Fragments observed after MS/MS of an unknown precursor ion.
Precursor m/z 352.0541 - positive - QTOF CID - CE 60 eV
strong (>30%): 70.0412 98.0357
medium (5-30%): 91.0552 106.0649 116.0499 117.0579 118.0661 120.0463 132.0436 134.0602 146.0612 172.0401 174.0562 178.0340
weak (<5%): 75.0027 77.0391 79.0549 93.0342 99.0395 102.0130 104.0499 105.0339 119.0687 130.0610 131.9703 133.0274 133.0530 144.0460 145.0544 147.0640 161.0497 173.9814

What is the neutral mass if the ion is [M+H]+? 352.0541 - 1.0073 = 351.0468 Da.
127 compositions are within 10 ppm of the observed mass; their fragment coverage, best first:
C10H9ClF3N7O2 +2.8 ppm, 100%
C9H12F2N7O2PS -3.0 ppm, 100%
C9H9F3N7O3P +3.3 ppm, 100%
C13H13N5O3S2 +2.4 ppm, 99%
C12H9F4N3O5 -2.9 ppm, 99%
Explained-intensity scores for C13H13N5O3S2 and C10H9ClF3N7O2 are indistinguishable; the molecular formula is C13H13N5O3S2 (+2.4 ppm, RDBE 10).
Here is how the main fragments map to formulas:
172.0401 C10H6NO2+, loss of C3H8N4OS2
146.0612 C9H8NO+, loss of C4H6N4O2S2
134.0602 C8H8NO+, loss of C5H6N4O2S2
118.0661 C8H8N+, loss of C5H6N4O3S2
117.0579 C8H7N+, loss of C5H7N4O3S2
116.0499 C8H6N+, loss of C5H8N4O3S2
91.0552 C7H7+, loss of C6H7N5O3S2
Cleaved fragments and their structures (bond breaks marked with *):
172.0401 *CC(=O)N1CC(*)Oc2ccccc21
134.0602 *C1CN(*)c2ccccc2O1
Pretty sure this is NC(=O)C1CN(C(=O)CSc2nnc(N)s2)c2ccccc2O1 - formula checks out as C13H13N5O3S2.
